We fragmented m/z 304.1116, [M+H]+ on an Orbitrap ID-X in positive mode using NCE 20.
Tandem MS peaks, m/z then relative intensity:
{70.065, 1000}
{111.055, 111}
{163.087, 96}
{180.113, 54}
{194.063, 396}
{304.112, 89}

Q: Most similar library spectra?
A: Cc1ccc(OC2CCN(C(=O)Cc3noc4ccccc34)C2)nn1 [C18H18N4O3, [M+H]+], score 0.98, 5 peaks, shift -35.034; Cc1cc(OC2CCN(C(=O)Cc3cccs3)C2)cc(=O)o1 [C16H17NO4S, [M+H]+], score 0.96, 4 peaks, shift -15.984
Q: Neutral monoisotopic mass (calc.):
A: 303.1041
Q: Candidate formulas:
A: C9H16F3N3O5 (+0.4 ppm), C15H17N3O2S (+0.6 ppm), C9H23Cl2N5S (-2.6 ppm); 22 CHNOPSFCl formulas within 5 ppm
Q: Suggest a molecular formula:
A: C15H17N3O2S
Q: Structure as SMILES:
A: Cc1ccc(OC2CCN(C(=O)Cc3cccs3)C2)nn1
